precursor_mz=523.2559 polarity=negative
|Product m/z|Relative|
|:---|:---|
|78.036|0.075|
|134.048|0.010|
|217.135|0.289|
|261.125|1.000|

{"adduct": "[2M-H]-", "formula": "C14H18N2O3", "smiles": "O=C(O)CC1CCCN(C(=O)c2ccncc2)CC1", "instrument": "Bruker timsTOF Pro 2", "collision_energy": "20/40/60 eV combined", "ccs": "226.3"}
